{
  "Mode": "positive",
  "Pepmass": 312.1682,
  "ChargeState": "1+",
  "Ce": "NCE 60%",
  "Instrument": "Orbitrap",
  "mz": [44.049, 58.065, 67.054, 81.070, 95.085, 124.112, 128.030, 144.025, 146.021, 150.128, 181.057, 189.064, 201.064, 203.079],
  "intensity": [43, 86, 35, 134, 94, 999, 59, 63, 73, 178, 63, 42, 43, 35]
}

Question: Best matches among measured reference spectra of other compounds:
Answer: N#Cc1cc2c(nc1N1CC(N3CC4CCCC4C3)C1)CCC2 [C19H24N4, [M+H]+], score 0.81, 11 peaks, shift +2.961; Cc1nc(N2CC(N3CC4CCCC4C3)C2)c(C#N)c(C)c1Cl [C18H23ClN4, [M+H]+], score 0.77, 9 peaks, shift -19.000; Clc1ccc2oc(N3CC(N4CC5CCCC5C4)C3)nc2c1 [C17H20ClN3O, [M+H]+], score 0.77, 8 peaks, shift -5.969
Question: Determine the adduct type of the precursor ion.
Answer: [M+H]+
Question: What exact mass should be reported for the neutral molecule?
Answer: 311.1609
Question: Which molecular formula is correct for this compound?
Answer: C16H20F3N3
Question: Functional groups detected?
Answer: tertiary amine; pyridine; pyrrolidine; trifluoromethyl
Question: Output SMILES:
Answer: FC(F)(F)c1cccnc1N1CC(N2CC3CCCC3C2)C1
